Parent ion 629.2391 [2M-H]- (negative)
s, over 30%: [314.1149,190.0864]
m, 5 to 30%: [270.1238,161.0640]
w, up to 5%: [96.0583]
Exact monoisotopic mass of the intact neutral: 315.1219. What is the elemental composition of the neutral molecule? C16H17N3O4. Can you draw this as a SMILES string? O=C(O)Cn1ccc(NC(=O)C2COc3cc(C)c(C)cc32)n1. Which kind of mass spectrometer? Bruker timsTOF Pro 2. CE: 40 eV. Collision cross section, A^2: 246.0.
